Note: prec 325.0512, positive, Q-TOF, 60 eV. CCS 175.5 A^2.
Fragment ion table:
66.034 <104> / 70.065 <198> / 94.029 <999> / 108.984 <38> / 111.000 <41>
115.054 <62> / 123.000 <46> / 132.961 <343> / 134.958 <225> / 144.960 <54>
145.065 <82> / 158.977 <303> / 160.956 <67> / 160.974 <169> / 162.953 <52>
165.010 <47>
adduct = [M+H]+
candidate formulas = C9H3F3N10O (-1.3 ppm), C15H14Cl2N2O2 (+2.1 ppm), C8H10F2N6O4S (-4.0 ppm), C9H8F4N6OS (+7.0 ppm); 113 CHNOPSFCl formulas within 10 ppm
formula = C15H14Cl2N2O2
precursor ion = C15H15Cl2N2O2+
diagnostic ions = 70.065 = pyrrolinium (proline/pyrrolidine immonium)
smiles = O=C(c1ccc[nH]1)N1CCC(Oc2ccc(Cl)c(Cl)c2)C1
